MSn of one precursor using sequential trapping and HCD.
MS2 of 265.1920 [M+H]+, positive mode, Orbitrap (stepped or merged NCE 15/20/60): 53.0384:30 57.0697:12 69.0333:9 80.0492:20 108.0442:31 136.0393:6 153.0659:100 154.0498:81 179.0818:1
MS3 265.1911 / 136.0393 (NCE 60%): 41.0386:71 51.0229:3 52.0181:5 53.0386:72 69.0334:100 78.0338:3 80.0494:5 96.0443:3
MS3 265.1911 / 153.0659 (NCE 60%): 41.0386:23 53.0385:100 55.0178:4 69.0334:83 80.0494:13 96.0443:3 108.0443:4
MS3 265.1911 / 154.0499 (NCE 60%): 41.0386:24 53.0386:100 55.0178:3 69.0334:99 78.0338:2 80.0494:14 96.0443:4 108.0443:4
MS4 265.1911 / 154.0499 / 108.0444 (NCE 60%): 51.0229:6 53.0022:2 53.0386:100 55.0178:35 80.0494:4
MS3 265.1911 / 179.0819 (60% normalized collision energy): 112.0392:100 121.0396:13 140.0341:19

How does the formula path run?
C15H25N2O2+, minus C8H19N gives C7H6NO2+
C15H25N2O2+, minus C8H16 gives C7H9N2O2+
C15H25N2O2+, minus C6H14 gives C9H11N2O2+
Best-fit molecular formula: C15H24N2O2
Best-matching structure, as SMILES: CC(C)(C)CC(C)(C)NC(=O)c1ncoc1C1CC1
